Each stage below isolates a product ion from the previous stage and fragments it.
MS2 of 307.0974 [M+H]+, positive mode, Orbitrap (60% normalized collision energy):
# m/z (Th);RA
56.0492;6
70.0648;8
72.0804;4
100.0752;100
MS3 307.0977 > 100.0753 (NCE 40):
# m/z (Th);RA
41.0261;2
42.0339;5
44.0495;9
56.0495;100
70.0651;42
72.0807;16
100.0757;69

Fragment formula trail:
C12H15N6O2S+ -(C7H5N5OS)-> C5H10NO+
Question: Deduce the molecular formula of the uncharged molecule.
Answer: C12H14N6O2S
Question: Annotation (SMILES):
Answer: Cc1cc(-c2nn3c(CN4CCOCC4)nnc3s2)no1
